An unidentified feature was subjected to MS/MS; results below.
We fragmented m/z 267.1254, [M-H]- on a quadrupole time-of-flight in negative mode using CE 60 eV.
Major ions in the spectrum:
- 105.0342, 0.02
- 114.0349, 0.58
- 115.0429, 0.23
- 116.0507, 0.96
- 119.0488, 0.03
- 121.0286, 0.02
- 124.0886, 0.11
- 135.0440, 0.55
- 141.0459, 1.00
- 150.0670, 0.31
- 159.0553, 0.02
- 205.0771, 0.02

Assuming [M-H]-, subtracting the adduct gives 267.1254 + 1.0073 = 268.1327 Da for the neutral.
18 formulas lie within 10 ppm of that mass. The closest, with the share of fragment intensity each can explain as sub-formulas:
C7H18ClFN8 -0.1 ppm, 61%
C15H16N4O +1.0 ppm, 96%
C12H17FN4O2 -3.3 ppm, 70%
C8H13FN10 +6.7 ppm, 73%
Taking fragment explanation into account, C15H16N4O ranks highest (+1.0 ppm; RDBE 10).
Explaining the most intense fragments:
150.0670 C7H8N3O-, loss of C8H7N
141.0459 C9H5N2-, loss of C6H10N2O
135.0440 C6H5N3O-, loss of C9H10N
116.0507 C8H6N-, loss of C7H9N3O
114.0349 C8H4N-, loss of C7H11N3O
Substructures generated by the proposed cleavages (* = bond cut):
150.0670 *C(=O)Nc1n[nH]c(CC)c1C
116.0507 *c1cccc2cc[nH]c12
114.0349 *c1cccc2cc[nH]c12
The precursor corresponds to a C15H16N4O species with structure CCc1[nH]nc(NC(=O)c2cccc3cc[nH]c23)c1C.
